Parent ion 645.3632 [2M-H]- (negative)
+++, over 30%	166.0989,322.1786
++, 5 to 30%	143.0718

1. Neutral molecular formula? C16H25N3O4
2. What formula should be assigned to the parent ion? C32H49N6O8-
3. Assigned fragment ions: 322.1786 C16H24N3O4-, 166.0989 C8H12N3O-, 143.0718 C7H11O3-
4. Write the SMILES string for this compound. CCn1nc(C)c(C(=O)NCC(C(=O)O)C2CCOCC2)c1C
5. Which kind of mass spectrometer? Bruker timsTOF Pro 2
6. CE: 60 eV
7. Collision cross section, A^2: 251.8
